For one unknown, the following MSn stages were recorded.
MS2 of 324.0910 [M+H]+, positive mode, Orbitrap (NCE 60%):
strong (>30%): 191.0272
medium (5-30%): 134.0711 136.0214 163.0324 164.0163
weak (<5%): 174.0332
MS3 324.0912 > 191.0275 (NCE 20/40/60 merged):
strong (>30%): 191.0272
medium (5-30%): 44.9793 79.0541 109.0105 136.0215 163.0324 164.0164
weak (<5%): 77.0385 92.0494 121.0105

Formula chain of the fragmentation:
C16H14N5OS+ -(C7H7N3)-> C9H7N2OS+
- What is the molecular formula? C16H13N5OS
- Suggested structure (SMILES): Cc1cn2nc(C(=O)Nc3nc4c(C)cccc4s3)ccc2n1
- Known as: 2-methyl-N-(4-methyl-1,3-benzothiazol-2-yl)imidazo[1,2-b]pyridazine-6-carboxamide
